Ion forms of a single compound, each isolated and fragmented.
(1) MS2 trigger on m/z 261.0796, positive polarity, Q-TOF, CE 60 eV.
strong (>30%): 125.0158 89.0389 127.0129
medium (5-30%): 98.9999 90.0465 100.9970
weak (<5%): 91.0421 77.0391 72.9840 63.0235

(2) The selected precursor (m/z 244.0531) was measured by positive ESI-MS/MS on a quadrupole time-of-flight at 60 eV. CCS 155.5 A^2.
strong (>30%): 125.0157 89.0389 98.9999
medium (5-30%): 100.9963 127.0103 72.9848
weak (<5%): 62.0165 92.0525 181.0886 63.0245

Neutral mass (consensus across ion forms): 260.0723 from 261.0796 as [M+H]+; 260.0724 from 244.0531 as [M+H-NH3]+
{"formula": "C14H13ClN2O", "fragments": "from the [M+H-NH3]+ precursor, 181.0886 C13H11N+, 125.0157 C7H6Cl+, 89.0389 C7H5+", "smiles": "NC(=O)c1ccc(NCc2ccc(Cl)cc2)cc1"}
